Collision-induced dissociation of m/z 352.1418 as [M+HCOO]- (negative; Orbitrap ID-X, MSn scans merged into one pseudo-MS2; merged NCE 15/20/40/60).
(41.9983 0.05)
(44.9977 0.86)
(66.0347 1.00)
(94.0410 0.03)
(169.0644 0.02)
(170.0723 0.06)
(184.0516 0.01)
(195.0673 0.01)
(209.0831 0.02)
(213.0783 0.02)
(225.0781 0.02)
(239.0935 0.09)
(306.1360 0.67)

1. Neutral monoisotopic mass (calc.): 307.1433
2. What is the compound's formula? C17H17N5O
3. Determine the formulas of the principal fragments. 306.1360 C17H16N5O-; 239.0935 C13H11N4O-; 170.0723 C10H8N3-; 66.0347 C4H4N-; 41.9983 CNO-
4. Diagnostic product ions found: 41.9983 = cyanate
5. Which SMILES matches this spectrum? O=C(NCCn1cccc1)c1cccc(Nc2ncccn2)c1
